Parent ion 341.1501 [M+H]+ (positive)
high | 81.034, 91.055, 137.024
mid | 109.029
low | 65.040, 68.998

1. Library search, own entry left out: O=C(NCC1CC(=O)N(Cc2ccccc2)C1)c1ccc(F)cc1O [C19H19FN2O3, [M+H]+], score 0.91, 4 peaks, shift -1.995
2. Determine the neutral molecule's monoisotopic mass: 340.1423
3. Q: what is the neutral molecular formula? C19H20N2O4
4. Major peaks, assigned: 137.024 C7H5O3+; 109.029 C6H5O2+; 91.055 C7H7+; 81.034 C5H5O+
5. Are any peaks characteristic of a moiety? 91.055 = benzyl/tropylium
6. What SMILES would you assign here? O=C(NCC1CC(=O)N(Cc2ccccc2)C1)c1ccc(O)cc1O
7. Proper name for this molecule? N-[(1-benzyl-5-oxopyrrolidin-3-yl)methyl]-2,4-dihydroxybenzamide
8. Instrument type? Bruker timsTOF Pro 2
9. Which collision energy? 60 eV
10. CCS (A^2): 177.3
